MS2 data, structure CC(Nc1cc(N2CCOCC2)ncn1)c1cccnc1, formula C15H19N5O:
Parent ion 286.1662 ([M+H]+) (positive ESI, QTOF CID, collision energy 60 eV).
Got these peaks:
+++, >30%	77.0395 [C6H5+]	78.0348 [C5H4N+]	106.0657 [C7H8N+]	181.1090 [C8H13N4O+]
++, 5-30%	67.0301	79.0553	80.0504 [C5H6N+]	93.0454	96.0563 [C4H6N3+]	110.0720 [C5H8N3+]	137.0716	137.0829 [C6H9N4+]
+, <5%	69.0459	81.0455 [C4H5N2+]	109.0638	109.0762 [C6H9N2+]	110.0598	123.0669 [C5H7N4+]	135.0672 [C6H7N4+]	149.0826 [C7H9N4+]
